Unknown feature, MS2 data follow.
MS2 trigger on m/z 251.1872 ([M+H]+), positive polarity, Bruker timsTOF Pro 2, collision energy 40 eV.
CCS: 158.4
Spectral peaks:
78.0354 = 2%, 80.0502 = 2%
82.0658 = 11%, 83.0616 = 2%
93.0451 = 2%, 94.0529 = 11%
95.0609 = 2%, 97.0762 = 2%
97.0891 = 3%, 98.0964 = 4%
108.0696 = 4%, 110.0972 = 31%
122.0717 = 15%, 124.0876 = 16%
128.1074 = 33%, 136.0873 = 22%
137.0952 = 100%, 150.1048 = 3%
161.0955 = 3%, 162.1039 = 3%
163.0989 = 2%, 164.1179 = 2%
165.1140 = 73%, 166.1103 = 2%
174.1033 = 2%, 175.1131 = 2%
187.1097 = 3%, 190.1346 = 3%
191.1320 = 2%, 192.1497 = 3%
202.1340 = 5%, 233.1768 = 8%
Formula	C13H22N4O
Smiles	C1(C)(O)CCN(Cc2ccnc(N(C)C)n2)CC1
